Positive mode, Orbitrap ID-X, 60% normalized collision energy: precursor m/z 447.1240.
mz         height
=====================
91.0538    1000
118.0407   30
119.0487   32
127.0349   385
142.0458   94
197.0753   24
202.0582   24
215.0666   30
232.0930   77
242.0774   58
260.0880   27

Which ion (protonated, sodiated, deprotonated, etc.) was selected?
[M+H]+
Write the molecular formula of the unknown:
C22H15F5N4O
Suggested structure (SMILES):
O=C(NCc1ccc(F)cc1F)c1ccc(Cn2c(C(F)(F)F)nc3cccnc32)cc1
So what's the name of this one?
N-[(2,4-DIFLUOROPHENYL)METHYL]-4-{[2-(TRIFLUOROMETHYL)-3H-IMIDAZO[4,5-B]PYRIDIN-3-YL]METHYL}BENZAMIDE
